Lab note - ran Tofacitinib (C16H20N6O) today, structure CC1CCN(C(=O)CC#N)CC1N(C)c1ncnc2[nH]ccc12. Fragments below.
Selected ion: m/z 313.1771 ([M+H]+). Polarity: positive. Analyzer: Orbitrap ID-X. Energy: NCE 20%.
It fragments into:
intense (30-100%): m/z 313.1775
moderate (5-30%): m/z 149.0818, 165.1020
